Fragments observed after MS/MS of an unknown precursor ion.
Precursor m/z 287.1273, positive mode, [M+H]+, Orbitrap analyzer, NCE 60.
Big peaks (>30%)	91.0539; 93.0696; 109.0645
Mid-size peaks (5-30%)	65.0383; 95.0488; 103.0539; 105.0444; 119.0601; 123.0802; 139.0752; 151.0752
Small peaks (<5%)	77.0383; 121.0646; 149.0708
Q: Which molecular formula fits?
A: C17H18O4
Q: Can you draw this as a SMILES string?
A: COc1cccc(OC)c1CCC(=O)c1ccc(O)cc1
Q: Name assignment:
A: Cochinchinenin A
